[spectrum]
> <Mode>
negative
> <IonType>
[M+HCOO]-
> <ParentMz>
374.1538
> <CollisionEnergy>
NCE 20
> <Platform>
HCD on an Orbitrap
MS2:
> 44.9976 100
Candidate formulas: C8H21F2N9OS (-0.6 ppm), C18H23N3OS (-1.8 ppm), C11H20FN9S (+2.9 ppm), C18H20FN3O2 (+5.0 ppm); 20 CHNOPSFCl formulas within 5 ppm. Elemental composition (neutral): C18H23N3OS. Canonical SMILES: O=C(NCc1ccccc1)NCC(c1ccsc1)N1CCCC1.
